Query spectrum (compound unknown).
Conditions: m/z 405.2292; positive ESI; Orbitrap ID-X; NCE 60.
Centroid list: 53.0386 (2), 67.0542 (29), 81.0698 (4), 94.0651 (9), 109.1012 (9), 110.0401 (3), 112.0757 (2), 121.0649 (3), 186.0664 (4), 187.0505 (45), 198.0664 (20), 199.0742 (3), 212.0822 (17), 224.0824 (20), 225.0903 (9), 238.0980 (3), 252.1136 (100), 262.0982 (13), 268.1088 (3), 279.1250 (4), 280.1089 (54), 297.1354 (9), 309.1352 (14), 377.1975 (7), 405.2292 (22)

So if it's [M+H]+, the molecule itself is 405.2292 - 1.0073 = 404.2219 Da.
A 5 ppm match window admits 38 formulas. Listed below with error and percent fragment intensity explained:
C17H33F4N2O2P +0.9 ppm, 85%
C24H28N4O2 +1.7 ppm, 99%
C14H26F2N10O2 +2.7 ppm, 71%
C19H29ClN8 +3.8 ppm, 69%
C16H33ClN8S -4.5 ppm, 60%
Taking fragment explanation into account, C24H28N4O2 ranks highest (+1.7 ppm; RDBE 13).
Can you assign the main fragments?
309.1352 C17H17N4O2+, loss of C7H12
280.1089 C16H14N3O2+, loss of C8H15N
252.1136 C15H14N3O+, loss of C9H15NO
224.0824 C13H10N3O+, loss of C11H19NO
212.0822 C12H10N3O+, loss of C12H19NO
198.0664 C11H8N3O+, loss of C13H21NO
67.0542 C5H7+, loss of C19H22N4O2
Product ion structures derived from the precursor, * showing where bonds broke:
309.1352 *CNC(=O)C1CCCN(c2ncnc3c2oc2ccccc23)C1
280.1089 *C(=O)C1CCCN(c2ncnc3c2oc2ccccc23)C1
252.1136 *C1CCCN(c2ncnc3c2oc2ccccc23)C1
Correct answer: O=C(NCCC1=CCCCC1)C1CCCN(c2ncnc3c2oc2ccccc23)C1 with formula C24H28N4O2
